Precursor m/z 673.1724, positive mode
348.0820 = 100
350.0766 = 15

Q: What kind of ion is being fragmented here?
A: [2M+Na]+
Q: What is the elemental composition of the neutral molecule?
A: C14H19N3O2S2
Q: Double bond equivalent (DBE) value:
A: 7
Q: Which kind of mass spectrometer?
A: Bruker timsTOF Pro 2
Q: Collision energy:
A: 20 eV
Q: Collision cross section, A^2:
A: 247.0
